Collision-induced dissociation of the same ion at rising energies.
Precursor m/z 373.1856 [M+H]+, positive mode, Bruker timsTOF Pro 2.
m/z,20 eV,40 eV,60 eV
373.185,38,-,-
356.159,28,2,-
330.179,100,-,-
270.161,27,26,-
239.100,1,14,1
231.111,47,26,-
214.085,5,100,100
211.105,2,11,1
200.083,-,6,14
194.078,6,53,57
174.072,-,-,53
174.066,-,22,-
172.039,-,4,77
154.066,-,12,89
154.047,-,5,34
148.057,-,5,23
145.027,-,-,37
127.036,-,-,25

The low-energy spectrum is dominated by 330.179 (C16H23F3N3O+), the high-energy spectrum by 214.085 (C11H11F3N+).
1. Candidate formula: C17H23F3N4O2
2. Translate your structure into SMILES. CCCC(NC(N)=O)C(=O)NC1CCN(c2ccccc2C(F)(F)F)C1
3. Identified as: (2R)-2-(carbamoylamino)-N-{1-[2-(trifluoromethyl)phenyl]pyrrolidin-3-yl}pentanamide
